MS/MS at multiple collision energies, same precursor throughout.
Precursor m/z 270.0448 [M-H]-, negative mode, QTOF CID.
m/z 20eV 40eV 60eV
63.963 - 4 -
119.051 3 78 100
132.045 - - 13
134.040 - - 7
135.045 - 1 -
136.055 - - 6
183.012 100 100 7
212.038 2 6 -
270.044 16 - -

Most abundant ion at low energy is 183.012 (C8H7O3S-); at high energy it is 119.051 (C8H7O-).
1. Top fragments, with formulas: 183.012 C8H7O3S-, 119.051 C8H7O-
2. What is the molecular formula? C11H13NO5S
3. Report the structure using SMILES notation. CN(CC(=O)O)S(=O)(=O)c1ccc2c(c1)CCO2
